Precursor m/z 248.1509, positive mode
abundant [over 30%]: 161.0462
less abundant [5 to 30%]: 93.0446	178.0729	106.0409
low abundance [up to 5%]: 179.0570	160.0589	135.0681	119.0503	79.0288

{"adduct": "[M+H]+", "candidate_formulas": "C12H17N5O (+1.3 ppm), C9H18FN5O2 (-3.4 ppm), C10H22N3O2P (-5.4 ppm), C11H21NO5 (+6.7 ppm); 7 CHNOPSFCl formulas within 10 ppm", "formula": "C12H17N5O", "groups": "amide, pyrimidine", "smiles": "c1(C(=O)NC(C)(C)CC)nc2nccc(C)n2n1", "instrument": "Bruker timsTOF Pro 2", "collision_energy": "40 eV", "ccs": "160.2"}
